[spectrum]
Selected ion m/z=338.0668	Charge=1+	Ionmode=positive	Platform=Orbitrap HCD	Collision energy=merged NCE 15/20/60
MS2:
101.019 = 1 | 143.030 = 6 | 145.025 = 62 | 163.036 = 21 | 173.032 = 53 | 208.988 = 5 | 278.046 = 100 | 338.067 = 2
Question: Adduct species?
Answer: [M+H]+
Question: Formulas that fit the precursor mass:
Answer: C19H15NOS2 (+0.1 ppm), C13H14F3NO4S (-0.1 ppm), C9H18Cl2FN3O5 (-3.7 ppm), C7H18F2N5O2PS2 (-3.7 ppm), C13H18Cl2FN3S (+3.8 ppm); 47 CHNOPSFCl formulas within 5 ppm
Question: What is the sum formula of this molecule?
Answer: C13H14F3NO4S
Question: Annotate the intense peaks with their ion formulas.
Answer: 278.046 C11H11F3NO2S+; 208.988 C7H4F3O2S+; 145.025 C7H4F3+
Question: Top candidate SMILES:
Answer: O=C(O)CC1CCCN1S(=O)(=O)c1cccc(C(F)(F)F)c1
